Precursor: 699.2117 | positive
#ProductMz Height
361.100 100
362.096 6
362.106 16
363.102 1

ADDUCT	[2M+Na]+
FORMULA	C14H13F3N6O
INSTRUMENT	Bruker timsTOF Pro 2
COLLISION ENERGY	20/40/60 eV combined
CCS	249.3
